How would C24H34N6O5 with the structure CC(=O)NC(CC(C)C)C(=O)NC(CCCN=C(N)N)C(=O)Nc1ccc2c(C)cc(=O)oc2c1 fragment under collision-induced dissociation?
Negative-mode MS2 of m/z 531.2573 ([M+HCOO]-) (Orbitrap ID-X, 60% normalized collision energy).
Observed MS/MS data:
112.0401:3[C5H6NO2-] 174.0556:100[C10H8NO2-] 226.1555:6[C11H20N3O2-] 288.1345:6[C15H18N3O3-]
